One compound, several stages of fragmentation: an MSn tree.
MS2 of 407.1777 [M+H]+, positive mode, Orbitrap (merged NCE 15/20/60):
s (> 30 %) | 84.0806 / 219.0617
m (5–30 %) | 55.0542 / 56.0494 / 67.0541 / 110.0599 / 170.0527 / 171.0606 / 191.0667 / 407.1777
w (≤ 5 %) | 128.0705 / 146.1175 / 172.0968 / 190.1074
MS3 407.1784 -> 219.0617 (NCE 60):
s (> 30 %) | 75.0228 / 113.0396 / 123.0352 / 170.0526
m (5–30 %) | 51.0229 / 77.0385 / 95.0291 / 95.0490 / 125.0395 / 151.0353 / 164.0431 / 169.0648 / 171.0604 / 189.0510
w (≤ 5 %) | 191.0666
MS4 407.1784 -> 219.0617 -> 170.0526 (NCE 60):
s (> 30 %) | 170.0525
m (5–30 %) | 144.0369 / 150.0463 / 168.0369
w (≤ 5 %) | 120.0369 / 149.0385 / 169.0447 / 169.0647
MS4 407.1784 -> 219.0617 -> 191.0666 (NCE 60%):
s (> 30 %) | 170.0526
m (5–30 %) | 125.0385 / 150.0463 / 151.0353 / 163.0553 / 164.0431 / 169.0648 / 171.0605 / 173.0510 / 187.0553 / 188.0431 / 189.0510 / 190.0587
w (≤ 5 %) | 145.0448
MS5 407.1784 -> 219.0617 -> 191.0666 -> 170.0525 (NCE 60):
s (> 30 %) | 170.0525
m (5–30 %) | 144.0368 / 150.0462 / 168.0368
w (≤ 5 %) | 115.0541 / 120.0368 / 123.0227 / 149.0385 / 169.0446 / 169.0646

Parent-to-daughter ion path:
C21H25F2N2O4+ -(C8H16N2O3)-> C13H9F2O+ -(CH2FO)-> C12H7F+
C21H25F2N2O4+ -(C8H16N2O3)-> C13H9F2O+ -(CO)-> C12H9F2+ -(FH2)-> C12H7F+
Formula: C21H24F2N2O4
Smiles: O=C(NCc1ccc(Oc2ccccc2F)c(F)c1)N1CCC(OCCO)CC1
